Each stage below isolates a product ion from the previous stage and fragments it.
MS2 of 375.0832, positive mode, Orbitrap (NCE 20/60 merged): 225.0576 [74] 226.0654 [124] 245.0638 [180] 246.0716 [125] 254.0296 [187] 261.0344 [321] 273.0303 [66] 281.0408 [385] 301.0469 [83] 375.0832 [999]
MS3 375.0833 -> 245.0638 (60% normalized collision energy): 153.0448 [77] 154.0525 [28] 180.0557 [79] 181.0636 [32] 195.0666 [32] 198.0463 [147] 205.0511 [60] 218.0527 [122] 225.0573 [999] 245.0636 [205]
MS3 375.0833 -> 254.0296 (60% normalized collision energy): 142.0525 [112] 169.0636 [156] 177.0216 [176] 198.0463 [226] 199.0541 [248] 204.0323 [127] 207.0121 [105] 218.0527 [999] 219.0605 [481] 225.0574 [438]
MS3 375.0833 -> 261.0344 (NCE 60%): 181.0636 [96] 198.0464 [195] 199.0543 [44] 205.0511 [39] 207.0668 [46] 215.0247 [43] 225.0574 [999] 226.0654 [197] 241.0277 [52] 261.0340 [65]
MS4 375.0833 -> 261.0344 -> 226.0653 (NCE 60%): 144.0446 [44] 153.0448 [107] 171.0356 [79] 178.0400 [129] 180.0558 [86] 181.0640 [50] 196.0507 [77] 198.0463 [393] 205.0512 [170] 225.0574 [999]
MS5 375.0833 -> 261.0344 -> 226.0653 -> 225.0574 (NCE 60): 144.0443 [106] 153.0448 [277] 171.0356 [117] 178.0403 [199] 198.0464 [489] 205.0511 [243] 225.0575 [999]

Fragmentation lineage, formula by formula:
C15H15ClF3N4O2+ -(C3H8ClFO2)-> C12H7F2N4+
C15H15ClF3N4O2+ -(C4H8FNO2)-> C11H7ClF2N3+
1. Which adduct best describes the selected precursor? [M+H]+
2. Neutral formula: C15H14ClF3N4O2
3. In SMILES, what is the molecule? Cc1[nH]c2c(N3CCOC(CO)C3)c(C#N)c(C(F)(F)F)nc2c1Cl
